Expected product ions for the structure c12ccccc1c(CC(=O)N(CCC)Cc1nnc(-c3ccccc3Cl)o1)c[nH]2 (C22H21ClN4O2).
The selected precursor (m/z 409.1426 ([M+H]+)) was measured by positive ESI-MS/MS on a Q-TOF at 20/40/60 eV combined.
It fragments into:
[72.081, 4] [103.055, 2] [130.066, 100] [138.995, 3] [181.017, 23] [252.091, 45] [409.144, 4]
CCS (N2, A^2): 194.3
